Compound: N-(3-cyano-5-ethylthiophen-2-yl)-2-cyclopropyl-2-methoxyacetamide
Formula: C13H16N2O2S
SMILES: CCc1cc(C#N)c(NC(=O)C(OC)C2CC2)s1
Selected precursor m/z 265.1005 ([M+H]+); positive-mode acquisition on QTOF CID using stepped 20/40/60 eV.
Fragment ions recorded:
124.022 89
148.010 50
151.033 65
163.034 51
179.028 88
191.066 53
205.080 64
233.075 100
